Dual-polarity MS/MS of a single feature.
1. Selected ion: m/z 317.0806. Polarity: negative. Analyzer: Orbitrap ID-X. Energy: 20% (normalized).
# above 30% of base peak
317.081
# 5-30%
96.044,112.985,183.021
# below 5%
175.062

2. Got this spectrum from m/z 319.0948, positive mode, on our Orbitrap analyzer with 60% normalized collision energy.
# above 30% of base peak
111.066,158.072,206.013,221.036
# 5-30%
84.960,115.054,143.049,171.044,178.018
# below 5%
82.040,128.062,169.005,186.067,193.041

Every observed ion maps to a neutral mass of 318.0879 from 317.0806 as [M-H]-; 318.0875 from 319.0948 as [M+H]+.
{"formula": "C15H15ClN4O2", "fragments": "from the [M+H]+ precursor, 221.036 C12H10ClO2+; 178.018 C10H7ClO+; 171.044 C11H7O2+; 143.049 C10H7O+; 111.066 C4H7N4+", "smiles": "COc1ccc(-c2ccc(CNc3n[nH]c(C)n3)o2)cc1Cl"}
